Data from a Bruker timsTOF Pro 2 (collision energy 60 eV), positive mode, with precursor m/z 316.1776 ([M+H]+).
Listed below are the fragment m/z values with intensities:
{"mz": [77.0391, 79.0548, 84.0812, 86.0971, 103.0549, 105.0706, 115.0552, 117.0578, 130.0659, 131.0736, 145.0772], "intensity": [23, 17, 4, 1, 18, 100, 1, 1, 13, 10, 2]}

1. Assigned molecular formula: C16H21N5O2
2. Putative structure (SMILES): Cc1ccccc1Cc1nnn(CC(=O)NCC2CCCO2)n1
